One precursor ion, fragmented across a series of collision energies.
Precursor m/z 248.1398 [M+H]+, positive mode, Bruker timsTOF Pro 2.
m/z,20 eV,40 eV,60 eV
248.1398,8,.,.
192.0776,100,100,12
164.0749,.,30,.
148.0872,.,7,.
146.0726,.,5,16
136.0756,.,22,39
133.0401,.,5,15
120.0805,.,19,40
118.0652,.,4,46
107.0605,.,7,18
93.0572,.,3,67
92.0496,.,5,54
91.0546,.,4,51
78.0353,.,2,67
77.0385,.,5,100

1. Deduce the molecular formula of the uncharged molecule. C13H17N3O2
2. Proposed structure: Cc1cc(C(=O)O)c2c(C)nn(C(C)(C)C)c2n1
3. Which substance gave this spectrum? 1-tert-butyl-3,6-dimethyl-1H-pyrazolo[3,4-b]pyridine-4-carboxylic acid
